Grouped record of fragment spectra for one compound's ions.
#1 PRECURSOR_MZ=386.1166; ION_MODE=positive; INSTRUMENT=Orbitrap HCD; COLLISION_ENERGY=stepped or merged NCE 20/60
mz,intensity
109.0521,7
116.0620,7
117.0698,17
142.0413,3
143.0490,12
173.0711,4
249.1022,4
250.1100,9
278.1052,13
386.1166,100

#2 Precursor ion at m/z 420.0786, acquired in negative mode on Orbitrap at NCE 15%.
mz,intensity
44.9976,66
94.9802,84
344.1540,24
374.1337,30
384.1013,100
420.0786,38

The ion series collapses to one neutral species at 385.1093 from 386.1166 as [M+H]+, 385.1092 from 420.0786 as [M+Cl]-.
formula: C19H19N3O4S
fragments: from the [M+Cl]- precursor, 384.1013 C19H18N3O4S-
smiles: CN(C)S(=O)(=O)c1ccc(C(=O)NCc2ccnc(-c3ccco3)c2)cc1
